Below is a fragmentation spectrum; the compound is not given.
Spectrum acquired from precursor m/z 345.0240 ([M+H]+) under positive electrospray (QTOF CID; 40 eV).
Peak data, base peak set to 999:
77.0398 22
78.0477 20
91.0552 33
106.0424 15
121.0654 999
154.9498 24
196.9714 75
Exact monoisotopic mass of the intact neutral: 344.0160. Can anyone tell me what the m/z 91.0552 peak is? C7H7+. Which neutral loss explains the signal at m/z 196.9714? C9H8O2. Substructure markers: 121.0654 = methoxybenzyl; 91.0552 = benzyl/tropylium; 77.0398 = phenyl. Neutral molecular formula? C16H13BrN2O2. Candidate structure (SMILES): c1cc(-c2noc(Cc3ccc(OC)cc3)n2)ccc1Br.
